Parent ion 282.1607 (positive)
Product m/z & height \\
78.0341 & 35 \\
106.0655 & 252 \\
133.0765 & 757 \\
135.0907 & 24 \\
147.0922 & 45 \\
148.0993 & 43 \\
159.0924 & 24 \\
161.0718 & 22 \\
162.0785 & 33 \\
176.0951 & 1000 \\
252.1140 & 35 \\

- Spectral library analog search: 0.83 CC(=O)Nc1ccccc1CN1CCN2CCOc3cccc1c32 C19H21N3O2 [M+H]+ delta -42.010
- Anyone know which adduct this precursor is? [M+H]+
- Empirical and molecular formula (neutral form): C17H19N3O
- Note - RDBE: 10
- Best-matching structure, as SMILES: CC(Nc1ccc2c(c1)CCC(=O)N2C)c1ccccn1
- Instrument: Bruker timsTOF Pro 2
- CE: 40 eV
- Collision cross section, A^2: 173.0
